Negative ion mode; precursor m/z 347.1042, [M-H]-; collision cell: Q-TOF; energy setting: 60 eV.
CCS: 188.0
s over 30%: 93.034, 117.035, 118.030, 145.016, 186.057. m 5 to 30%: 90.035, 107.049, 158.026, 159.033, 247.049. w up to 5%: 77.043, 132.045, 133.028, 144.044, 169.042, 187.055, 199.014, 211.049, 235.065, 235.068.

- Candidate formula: C20H16N2O4
- Translate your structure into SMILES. O=C(NC1COc2ccccc21)c1ccc2c(c1)C(=O)N(C1CC1)C2=O
